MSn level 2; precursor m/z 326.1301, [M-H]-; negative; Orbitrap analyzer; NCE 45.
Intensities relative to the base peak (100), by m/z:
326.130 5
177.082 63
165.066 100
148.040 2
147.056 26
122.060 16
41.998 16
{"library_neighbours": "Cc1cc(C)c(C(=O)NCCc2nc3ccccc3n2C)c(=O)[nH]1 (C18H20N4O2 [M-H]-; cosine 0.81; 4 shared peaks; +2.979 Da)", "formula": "C18H18FN3O2", "fragments": "177.082 C10H10FN2-, 165.066 C8H9N2O2-, 147.056 C8H7N2O-, 122.060 C7H8NO-, 41.998 CNO-", "diagnostic_ions": "41.998 = cyanate", "groups": "amide; benzene ring; pyridine; indole; aryl fluoride", "smiles": "Cc1cc(C)c(C(=O)NCCc2c[nH]c3ccc(F)cc23)c(=O)[nH]1"}
